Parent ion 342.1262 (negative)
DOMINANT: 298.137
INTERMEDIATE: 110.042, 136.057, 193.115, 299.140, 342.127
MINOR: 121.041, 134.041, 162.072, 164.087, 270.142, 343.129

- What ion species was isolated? [M-H]-
- Formula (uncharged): C18H18FN3O3
- Can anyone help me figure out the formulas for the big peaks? 298.137 C17H17FN3O-, 193.115 C11H14FN2-, 136.057 C8H7FN-, 134.041 C8H5FN-, 121.041 C6H5N2O-, 110.042 C6H5FN-
- Groups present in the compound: carboxylic acid, amide, aniline nitrogen, benzene ring, pyridine, piperidine, aryl fluoride
- Assigned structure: O=C(O)c1ccc(C(=O)N2CCC(Nc3ccc(F)cc3)CC2)nc1
- Which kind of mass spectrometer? Bruker timsTOF Pro 2
- Energy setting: 20/40/60 eV combined
- Collision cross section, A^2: 195.9
